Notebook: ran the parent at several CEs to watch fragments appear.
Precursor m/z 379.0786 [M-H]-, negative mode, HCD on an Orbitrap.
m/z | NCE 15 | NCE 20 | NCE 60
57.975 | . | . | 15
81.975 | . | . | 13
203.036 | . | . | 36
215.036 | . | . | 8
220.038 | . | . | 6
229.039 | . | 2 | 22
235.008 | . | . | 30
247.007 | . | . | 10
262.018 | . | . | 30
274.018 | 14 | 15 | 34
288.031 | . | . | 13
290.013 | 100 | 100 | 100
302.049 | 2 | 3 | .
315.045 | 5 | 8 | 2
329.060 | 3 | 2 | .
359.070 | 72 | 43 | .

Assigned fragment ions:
274.018 C14H4N5S-, 262.018 C13H4N5S-
Elemental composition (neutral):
C18H13FN6OS
Best-matching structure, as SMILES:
N#Cc1ccc(-c2c(-c3ncn[nH]3)sc(N3CCOCC3)c2C#N)c(F)c1
